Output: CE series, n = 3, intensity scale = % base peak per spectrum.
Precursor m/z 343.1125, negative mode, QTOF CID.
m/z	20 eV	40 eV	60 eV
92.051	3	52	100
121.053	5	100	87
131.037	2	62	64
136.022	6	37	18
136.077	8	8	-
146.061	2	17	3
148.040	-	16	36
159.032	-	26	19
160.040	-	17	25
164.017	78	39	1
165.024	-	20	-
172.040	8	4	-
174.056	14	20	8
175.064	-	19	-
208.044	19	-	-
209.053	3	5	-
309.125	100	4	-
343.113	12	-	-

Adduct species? [M-H]-
What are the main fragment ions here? 208.044 C10H10NO2S-; 165.024 C8H7NOS-; 164.017 C8H6NOS-; 160.040 C9H6NO2-; 148.040 C8H6NO2-; 146.061 C9H8NO-; 136.022 C7H6NS-; 131.037 C8H5NO-
Elemental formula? C18H20N2O3S
SMILES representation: COc1ccc(C)cc1NC(=O)CSCC(=O)Nc1ccccc1
